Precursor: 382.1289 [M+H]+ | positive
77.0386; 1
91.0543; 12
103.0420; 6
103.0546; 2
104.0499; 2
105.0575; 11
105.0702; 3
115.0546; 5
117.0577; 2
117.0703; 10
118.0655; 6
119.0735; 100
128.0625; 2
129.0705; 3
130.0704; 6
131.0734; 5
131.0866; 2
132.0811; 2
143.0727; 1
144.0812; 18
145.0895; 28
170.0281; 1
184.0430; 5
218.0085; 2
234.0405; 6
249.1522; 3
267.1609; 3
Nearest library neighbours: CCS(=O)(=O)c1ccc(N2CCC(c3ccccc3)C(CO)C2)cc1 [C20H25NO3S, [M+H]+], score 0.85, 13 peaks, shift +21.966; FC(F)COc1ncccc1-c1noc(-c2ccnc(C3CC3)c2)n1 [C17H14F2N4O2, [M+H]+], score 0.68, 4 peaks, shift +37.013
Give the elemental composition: C19H21F2NO3S
Which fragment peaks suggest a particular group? 91.0543 = benzyl/tropylium
What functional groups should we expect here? sulfone; alcohol; aniline nitrogen; benzene ring; piperidine
Suggested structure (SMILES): O=S(=O)(c1ccc(N2CCC(c3ccccc3)C(CO)C2)cc1)C(F)F
Which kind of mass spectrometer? Bruker timsTOF Pro 2
CE: 60 eV
Collision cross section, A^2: 192.2
